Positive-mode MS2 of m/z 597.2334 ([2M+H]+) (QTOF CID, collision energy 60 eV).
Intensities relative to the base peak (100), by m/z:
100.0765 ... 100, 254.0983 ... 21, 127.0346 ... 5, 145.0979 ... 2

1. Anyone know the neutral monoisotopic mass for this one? 298.1129
2. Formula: C14H16F2N2O3
3. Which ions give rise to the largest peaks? 254.0983 C13H14F2NO2+, 100.0765 C5H10NO+
4. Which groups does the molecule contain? amide, methoxy, benzene ring, pyrrolidine, aryl fluoride
5. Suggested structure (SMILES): COC1CC(C(N)=O)N(C(=O)Cc2ccc(F)cc2F)C1
